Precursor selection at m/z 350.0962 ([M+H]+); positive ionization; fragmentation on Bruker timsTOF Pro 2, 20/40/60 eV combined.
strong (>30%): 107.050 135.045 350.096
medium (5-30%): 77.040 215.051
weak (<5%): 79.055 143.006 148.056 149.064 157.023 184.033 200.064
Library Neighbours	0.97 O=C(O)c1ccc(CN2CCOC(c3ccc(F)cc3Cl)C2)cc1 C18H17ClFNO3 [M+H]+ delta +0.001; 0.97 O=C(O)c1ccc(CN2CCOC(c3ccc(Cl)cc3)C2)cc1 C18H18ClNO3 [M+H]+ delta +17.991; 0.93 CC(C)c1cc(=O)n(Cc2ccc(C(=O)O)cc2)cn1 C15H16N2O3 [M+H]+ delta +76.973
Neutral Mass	349.0881
Formula	C18H17ClFNO3
Groups	carboxylic acid; tertiary amine; benzene ring; morpholine; aryl fluoride; aryl chloride
Smiles	c1cc(C(=O)O)ccc1CN1CCOC(c2ccc(F)c(Cl)c2)C1
